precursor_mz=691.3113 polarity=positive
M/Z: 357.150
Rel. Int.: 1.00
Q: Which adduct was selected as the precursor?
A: [2M+Na]+
Q: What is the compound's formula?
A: C17H20F2N4O
Q: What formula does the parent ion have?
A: C34H40F4N8NaO2+
Q: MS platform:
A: Bruker timsTOF Pro 2
Q: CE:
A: 20 eV
Q: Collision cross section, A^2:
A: 244.7
